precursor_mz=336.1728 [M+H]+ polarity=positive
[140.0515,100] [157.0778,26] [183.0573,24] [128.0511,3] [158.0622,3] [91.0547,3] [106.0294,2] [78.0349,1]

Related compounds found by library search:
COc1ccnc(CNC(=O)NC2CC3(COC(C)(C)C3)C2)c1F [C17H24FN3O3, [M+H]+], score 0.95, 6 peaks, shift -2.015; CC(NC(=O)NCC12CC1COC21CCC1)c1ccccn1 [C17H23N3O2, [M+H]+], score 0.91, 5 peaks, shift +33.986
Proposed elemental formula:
C17H22FN3O3
Compound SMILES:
COc1ccnc(CNC(=O)NCC23CC2COC32CCC2)c1F
Instrument:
Bruker timsTOF Pro 2
Energy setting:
40 eV
CCS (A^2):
182.0
